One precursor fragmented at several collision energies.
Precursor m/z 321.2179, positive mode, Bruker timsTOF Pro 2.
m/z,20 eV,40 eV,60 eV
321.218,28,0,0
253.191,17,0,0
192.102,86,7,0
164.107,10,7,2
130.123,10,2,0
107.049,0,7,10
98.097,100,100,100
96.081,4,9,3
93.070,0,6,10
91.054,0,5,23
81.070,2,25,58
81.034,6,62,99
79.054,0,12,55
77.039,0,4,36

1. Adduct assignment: [M+H]+
2. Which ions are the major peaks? 253.191 C14H25N2O2+; 192.102 C11H14NO2+; 130.123 C7H16NO+; 98.097 C6H12N+; 93.070 C7H9+; 91.054 C7H7+; 81.070 C6H9+; 81.034 C5H5O+
3. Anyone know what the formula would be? C18H28N2O3
4. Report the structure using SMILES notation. COC1CCC(NC(=O)N2CCCCCC2c2ccco2)CC1
